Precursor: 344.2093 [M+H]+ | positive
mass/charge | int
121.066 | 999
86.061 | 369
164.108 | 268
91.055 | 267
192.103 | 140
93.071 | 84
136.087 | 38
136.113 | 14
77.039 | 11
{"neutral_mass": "343.2008", "candidate_formulas": "C18H25N5O2 (+3.5 ppm), C14H30FNO7 (+4.1 ppm), C13H26ClN9 (+6.0 ppm), C13H23F2N9 (-7.1 ppm), C15H31F2NO3S (+8.0 ppm); 27 CHNOPSFCl formulas within 10 ppm", "formula": "C18H25N5O2", "fragments": "192.103 C11H14NO2+; 164.108 C10H14NO+; 121.066 C8H9O+; 91.055 C7H7+; 86.061 C4H8NO+", "diagnostic_ions": "91.055 = benzyl/tropylium", "groups": "amide, secondary amine, benzene ring", "smiles": "Cc1nnc2n1CC(NCc1ccccc1OCC(=O)N(C)C)CC2", "instrument": "Bruker timsTOF Pro 2", "collision_energy": "40 eV", "ccs": "177.8"}
